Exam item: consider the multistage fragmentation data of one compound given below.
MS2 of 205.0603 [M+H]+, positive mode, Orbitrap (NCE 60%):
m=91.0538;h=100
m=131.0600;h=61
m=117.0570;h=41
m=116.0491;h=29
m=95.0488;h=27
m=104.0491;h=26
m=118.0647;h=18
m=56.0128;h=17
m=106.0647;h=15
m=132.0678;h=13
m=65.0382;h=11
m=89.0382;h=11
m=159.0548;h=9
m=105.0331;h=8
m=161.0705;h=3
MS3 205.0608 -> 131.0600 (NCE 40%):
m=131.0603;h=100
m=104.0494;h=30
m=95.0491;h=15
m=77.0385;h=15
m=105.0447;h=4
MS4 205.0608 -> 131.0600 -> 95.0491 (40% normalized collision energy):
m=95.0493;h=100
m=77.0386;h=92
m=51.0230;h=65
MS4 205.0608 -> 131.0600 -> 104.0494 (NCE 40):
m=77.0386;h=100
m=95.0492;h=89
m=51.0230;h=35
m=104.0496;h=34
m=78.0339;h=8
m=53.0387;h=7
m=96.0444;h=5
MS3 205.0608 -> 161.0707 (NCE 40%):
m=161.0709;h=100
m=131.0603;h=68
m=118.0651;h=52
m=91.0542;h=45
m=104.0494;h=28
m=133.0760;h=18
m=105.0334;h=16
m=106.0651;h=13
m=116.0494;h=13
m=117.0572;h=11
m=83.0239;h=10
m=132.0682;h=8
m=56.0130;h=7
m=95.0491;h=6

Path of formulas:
C10H9N2O3+ -(C2H2O3)-> C8H7N2+ -(CHN)-> C7H6N+
C10H9N2O3+ -(CO2)-> C9H9N2O+
- Formula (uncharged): C10H8N2O3
- Report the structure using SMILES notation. O=C(O)c1ccc(-n2cc[nH]c2=O)cc1
